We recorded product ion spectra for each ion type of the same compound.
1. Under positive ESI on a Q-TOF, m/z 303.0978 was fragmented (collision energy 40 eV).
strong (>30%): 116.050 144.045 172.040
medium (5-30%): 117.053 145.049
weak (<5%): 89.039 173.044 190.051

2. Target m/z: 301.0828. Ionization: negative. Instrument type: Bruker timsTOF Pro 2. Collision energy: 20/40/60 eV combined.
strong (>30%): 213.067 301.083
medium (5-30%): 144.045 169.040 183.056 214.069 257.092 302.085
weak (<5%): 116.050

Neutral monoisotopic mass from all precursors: 302.0905 from 303.0978 as [M+H]+; 302.0901 from 301.0828 as [M-H]-.
Which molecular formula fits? C15H14N2O5. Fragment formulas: from the [M+H]+ precursor, 172.040 C10H6NO2+; 144.045 C9H6NO+; 116.050 C8H6N+. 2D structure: O=C(O)C1CN(C(=O)c2cc(O)nc3ccccc23)CCO1.
